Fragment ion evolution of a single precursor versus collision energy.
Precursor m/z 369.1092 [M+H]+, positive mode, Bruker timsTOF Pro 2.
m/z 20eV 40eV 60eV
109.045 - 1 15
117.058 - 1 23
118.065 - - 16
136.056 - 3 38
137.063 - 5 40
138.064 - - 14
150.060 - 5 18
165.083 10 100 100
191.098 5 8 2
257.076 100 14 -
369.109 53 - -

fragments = 136.056 C8H7FN+; 118.065 C8H8N+; 117.058 C8H7N+; 109.045 C7H6F+
formula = C17H18F2N2O3S
smiles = O=S1(=O)CCCN1c1ccc(F)c(NCCOc2ccccc2F)c1
